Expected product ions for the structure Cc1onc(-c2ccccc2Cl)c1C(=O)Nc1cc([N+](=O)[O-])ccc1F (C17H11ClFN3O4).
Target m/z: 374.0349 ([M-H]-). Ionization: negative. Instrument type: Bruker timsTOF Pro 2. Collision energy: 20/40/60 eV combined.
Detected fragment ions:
FAINT [0-5%]	117.022; 171.018; 201.017; 217.016 [C11H6ClN2O-]; 271.052 [C17H7N2O2-]; 308.039
MODERATE [5-30%]	133.017; 189.030; 263.047; 317.046
INTENSE [30-100%]	163.015 [C7H3N2O3-]; 354.029 [C17H9ClN3O4-]
CCS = 181.4
